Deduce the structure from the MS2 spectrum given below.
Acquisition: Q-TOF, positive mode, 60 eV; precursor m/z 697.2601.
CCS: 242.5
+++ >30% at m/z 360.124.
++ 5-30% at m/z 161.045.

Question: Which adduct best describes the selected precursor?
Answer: [2M+Na]+
Question: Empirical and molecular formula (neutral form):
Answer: C15H17F2N5O2
Question: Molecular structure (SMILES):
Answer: Cn1ncnc1CNC(=O)N1CCOC(c2ccc(F)c(F)c2)C1
